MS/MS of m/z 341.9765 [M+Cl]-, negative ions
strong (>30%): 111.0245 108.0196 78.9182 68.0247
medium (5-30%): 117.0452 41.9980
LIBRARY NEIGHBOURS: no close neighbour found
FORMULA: C11H10BrN5O
FRAGMENTS: 117.0452 C7H5N2-; 68.0247 C2H2N3-; 41.9980 CNO-
DIAGNOSTIC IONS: 41.9980 = cyanate
SMILES: O=C(Cn1cncn1)NN=Cc1cccc(Br)c1
INSTRUMENT: Orbitrap ID-X
COLLISION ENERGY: NCE 60%
